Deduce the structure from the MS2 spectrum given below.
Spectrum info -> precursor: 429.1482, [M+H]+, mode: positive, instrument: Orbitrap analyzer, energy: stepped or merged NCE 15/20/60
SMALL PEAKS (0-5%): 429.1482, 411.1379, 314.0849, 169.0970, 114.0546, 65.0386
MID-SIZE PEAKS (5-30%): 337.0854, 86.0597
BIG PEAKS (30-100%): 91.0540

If [M+H]+ is correct, the neutral compound is 429.1482 - 1.0073 = 428.1409 Da.
Taking C22H24N2O5S from the 113 candidates at 5 ppm (+0.8 ppm error, RDBE 12).
Annotated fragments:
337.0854 C15H17N2O5S+, loss of toluene (C7H8)
114.0546 C5H8NO2+, loss of C17H17NO3S
91.0540 C7H7+, loss of C15H18N2O5S; benzyl/tropylium
86.0597 C4H8NO+, loss of C18H17NO4S
Which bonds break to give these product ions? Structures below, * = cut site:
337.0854 *OC1=C(C(=O)N2CCOCC2)N(CC)S(=O)(=O)c2ccccc21
114.0546 *C(=O)N1CCOCC1
91.0540 *Cc1ccccc1
86.0597 *N1CCOCC1
The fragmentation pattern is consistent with CCN1C(C(=O)N2CCOCC2)=C(OCc2ccccc2)c2ccccc2S1(=O)=O, formula C22H24N2O5S.
